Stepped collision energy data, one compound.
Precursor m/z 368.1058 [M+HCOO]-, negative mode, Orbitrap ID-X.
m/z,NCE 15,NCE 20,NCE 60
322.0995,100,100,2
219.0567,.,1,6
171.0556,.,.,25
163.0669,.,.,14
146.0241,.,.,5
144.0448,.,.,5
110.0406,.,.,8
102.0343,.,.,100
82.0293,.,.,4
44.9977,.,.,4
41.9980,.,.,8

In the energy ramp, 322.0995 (C18H13FN3O2-) starts as the base peak and 102.0343 (C7H4N-) ends as it.
FRAGMENTS: 322.0995 C18H13FN3O2-, 171.0556 C10H7N2O-, 163.0669 C9H8FN2-, 102.0343 C7H4N-
FORMULA: C18H14FN3O2
SMILES: N#Cc1ccc(C(=O)NC2CCN(c3ccc(F)cc3)C2=O)cc1
